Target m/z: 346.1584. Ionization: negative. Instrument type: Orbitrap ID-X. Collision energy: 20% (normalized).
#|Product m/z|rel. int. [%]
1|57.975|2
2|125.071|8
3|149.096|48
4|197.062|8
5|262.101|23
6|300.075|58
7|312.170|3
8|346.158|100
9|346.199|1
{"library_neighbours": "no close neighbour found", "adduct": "[M-H]-", "neutral_mass": "347.1667", "formula": "C18H25N3O2S", "precursor_ion": "C18H24N3O2S-", "fragments": "262.101 C13H16N3OS-; 149.096 C10H13O-", "groups": "amide; benzene ring", "smiles": "c1(OCc2nnc(NC(=O)CCCC)s2)ccc(C(C)(C)C)cc1"}
